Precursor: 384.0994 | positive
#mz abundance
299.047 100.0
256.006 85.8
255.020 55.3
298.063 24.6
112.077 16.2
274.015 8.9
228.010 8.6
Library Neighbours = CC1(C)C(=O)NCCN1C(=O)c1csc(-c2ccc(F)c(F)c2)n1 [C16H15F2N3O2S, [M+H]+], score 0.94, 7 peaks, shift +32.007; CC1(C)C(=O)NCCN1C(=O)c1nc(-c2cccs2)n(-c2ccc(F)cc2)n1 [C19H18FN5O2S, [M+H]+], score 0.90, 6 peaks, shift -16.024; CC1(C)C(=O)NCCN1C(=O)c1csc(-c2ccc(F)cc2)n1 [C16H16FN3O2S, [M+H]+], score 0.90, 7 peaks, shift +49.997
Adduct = [M+H]+
Neutral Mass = 383.0915
Formula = C17H16F3N3O2S
Fragments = 299.047 C13H10F3N2OS+, 298.063 C15H12N3O2S+, 256.006 C11H5F3NOS+, 255.020 C11H6F3N2S+, 112.077 C6H10NO+
Name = 3,3-dimethyl-4-{2-[3-(trifluoromethyl)phenyl]-1,3-thiazole-4-carbonyl}piperazin-2-one
Smiles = CC1(C)C(=O)NCCN1C(=O)c1csc(-c2cccc(C(F)(F)F)c2)n1
Instrument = Bruker timsTOF Pro 2
Collision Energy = 40 eV
Ccs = 190.2
